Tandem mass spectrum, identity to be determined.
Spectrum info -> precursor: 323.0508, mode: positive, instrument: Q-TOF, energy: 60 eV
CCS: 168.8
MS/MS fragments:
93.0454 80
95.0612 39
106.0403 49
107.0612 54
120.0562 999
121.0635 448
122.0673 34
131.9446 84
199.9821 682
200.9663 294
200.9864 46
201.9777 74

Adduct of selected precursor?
[M+H]+
Which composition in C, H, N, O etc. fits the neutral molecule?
C13H15BrN4O
Identify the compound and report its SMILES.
CCN(C(=O)c1nn(C)c(C)c1Br)c1cccnc1
